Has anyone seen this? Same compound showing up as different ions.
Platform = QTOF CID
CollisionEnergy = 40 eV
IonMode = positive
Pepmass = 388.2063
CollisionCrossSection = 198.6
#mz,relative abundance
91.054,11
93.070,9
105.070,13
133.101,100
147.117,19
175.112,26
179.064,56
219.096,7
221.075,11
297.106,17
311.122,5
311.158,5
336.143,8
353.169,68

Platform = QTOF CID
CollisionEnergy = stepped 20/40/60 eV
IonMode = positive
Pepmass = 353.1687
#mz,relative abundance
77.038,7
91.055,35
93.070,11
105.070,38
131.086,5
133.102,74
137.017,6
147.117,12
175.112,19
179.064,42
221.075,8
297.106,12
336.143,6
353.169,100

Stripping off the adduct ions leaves 370.1725 from 388.2063 as [M+NH4]+, 370.1720 from 353.1687 as [M+H-H2O]+.
Q: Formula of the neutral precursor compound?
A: C21H26N2O2S
Q: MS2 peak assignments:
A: from the [M+NH4]+ precursor, 353.169 C21H25N2OS+; 179.064 C9H11N2S+; 175.112 C12H15O+; 147.117 C11H15+; 133.101 C10H13+
Q: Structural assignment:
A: N#Cc1c(NC(=O)CC23CC4CC(CC(O)(C4)C2)C3)sc2c1CCCC2
